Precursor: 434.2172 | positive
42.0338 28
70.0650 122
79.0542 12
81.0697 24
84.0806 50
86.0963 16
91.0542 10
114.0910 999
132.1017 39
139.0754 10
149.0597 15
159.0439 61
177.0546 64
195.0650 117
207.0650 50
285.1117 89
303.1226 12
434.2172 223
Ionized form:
[M+H]+
Possible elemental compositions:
C23H31NO7 (-0.3 ppm), C14H30F3N7O3S (+3.8 ppm), C12H33ClN9O4P (+4.1 ppm); 56 CHNOPSFCl formulas within 5 ppm
Formula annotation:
C23H31NO7
Proposed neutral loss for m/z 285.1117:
C6H15NO3
DBE:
9
Ontology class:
Isobenzofuranones
Deduced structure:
COc1c(C)c2c(c(O)c1CC=C(C)CCC(=O)OCCN1CCOCC1)C(=O)OC2
Which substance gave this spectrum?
mycophenolate mofetil
MS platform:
Orbitrap ID-X
Which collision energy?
merged NCE 20/30/60
